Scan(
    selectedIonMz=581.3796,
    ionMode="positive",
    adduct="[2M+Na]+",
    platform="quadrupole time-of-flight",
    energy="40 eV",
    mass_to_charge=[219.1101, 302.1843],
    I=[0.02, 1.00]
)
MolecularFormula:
C15H25N3O2
Annotated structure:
CC1CCCCN1C(=O)CCNC(=O)NC1CC=CC1
